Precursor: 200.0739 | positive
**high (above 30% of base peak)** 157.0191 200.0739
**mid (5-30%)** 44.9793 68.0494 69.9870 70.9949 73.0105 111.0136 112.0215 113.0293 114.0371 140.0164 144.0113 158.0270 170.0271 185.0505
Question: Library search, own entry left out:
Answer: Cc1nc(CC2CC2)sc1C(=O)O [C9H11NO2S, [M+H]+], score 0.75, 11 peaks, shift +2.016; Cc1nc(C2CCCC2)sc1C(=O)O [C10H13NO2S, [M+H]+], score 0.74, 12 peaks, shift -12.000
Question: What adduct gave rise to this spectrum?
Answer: [M+H]+
Question: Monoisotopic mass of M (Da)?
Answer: 199.0667
Question: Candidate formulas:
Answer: C9H13NO2S (-0.4 ppm), C7H7F2N5 (-1.6 ppm), C4H14ClN5S (+3.9 ppm)
Question: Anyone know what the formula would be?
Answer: C9H13NO2S
Question: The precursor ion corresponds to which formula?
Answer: C9H14NO2S+
Question: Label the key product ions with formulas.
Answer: 170.0271 C7H8NO2S+; 158.0270 C6H8NO2S+; 157.0191 C6H7NO2S+; 144.0113 C5H6NO2S+; 140.0164 C6H6NOS+; 114.0371 C5H8NS+; 113.0293 C5H7NS+; 112.0215 C5H6NS+
Question: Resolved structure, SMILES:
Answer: Cc1nc(CC(C)C)sc1C(=O)O
Question: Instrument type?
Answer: Orbitrap ID-X, MSn scans merged into one pseudo-MS2
Question: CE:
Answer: stepped or merged NCE 20/40/45/60
